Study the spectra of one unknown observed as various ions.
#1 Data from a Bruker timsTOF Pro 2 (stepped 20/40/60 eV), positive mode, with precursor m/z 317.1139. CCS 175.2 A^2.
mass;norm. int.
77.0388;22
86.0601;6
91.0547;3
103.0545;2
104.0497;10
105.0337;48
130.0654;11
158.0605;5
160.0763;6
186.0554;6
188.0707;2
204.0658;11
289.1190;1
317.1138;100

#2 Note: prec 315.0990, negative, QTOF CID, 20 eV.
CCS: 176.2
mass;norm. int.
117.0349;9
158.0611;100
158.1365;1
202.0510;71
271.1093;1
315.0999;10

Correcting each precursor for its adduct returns 316.1066 from 317.1139 as [M+H]+, 316.1063 from 315.0990 as [M-H]-.
{"formula": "C16H16N2O5", "fragments": "from the [M-H]- precursor, 158.0611 C10H8NO-", "smiles": "Cc1nc(-c2ccccc2)oc1C(=O)N1CCOCC1C(=O)O", "name": "4-(4-methyl-2-phenyl-1,3-oxazole-5-carbonyl)morpholine-3-carboxylic acid"}
